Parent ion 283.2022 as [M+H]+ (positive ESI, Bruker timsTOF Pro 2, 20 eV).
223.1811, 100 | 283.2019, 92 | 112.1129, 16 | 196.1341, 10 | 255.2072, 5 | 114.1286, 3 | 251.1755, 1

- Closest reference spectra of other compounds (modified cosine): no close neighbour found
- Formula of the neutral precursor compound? C15H26N2O3
- For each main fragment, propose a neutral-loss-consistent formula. 223.1811 C13H23N2O+, 196.1341 C11H18NO2+, 112.1129 C7H14N+
- Unsaturation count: 4
- Structure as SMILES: COC(=O)C1(C)CCCN1C1CCCN(C(C)C)C1=O
